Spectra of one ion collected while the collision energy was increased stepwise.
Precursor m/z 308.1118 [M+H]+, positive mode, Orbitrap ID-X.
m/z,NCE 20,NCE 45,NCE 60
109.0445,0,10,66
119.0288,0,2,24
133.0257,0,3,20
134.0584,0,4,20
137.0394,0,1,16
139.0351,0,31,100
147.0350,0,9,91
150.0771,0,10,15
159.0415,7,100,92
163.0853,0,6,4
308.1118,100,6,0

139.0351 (C8H5F2+) becomes the base peak at high energy, while 308.1118 (C14H13F3N5+) holds that role at low energy.
Which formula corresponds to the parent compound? C14H12F3N5
Canonical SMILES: c1(CCNc2ncnc3c2cnn3C)ccc(F)c(F)c1F
What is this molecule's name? 1-methyl-N-[2-(2,3,4-trifluorophenyl)ethyl]-1H-pyrazolo[3,4-d]pyrimidin-4-amine
